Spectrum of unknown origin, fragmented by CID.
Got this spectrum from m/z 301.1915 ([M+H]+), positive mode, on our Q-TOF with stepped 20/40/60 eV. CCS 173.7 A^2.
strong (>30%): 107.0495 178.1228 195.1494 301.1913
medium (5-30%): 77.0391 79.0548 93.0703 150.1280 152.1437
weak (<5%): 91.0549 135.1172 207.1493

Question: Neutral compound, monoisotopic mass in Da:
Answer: 300.1838
Question: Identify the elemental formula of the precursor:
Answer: C18H25N2O2+
Question: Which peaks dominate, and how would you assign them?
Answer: 195.1494 C11H19N2O+, 178.1228 C11H16NO+, 152.1437 C10H18N+, 107.0495 C7H7O+, 77.0391 C6H5+
Question: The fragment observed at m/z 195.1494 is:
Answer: C11H19N2O+
Question: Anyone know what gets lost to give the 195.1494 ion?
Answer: C7H6O
Question: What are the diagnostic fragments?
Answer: 107.0495 = hydroxybenzyl; 91.0549 = benzyl/tropylium; 77.0391 = phenyl
Question: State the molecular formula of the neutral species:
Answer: C18H24N2O2
Question: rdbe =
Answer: 8
Question: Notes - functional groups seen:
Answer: phenol, urea, benzene ring, piperidine
Question: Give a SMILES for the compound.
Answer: O=C(NCc1ccc(O)cc1)N1CCCC2(CC=CCC2)C1
